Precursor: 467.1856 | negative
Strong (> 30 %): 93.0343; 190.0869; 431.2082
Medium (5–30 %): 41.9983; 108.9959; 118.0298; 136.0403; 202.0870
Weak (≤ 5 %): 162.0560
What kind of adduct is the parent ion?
[M+Cl]-
Neutral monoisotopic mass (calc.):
432.2161
Formula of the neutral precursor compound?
C25H28N4O3
Main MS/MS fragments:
431.2082 C25H27N4O3-, 190.0869 C11H12NO2-, 93.0343 C6H5O-
Neutral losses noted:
ClH (hydrogen chloride) to 431.2082
Fingerprint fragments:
41.9983 = cyanate
Functional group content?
amide, methoxy, benzene ring, piperidine, pyrazole
Annotation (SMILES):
COc1ccccc1C(=O)NC1CCN(C(=O)c2cc(-c3ccc(C)cc3C)n[nH]2)CC1
Instrument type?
Orbitrap ID-X, MSn scans merged into one pseudo-MS2
Collision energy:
merged NCE 15/20/40/60
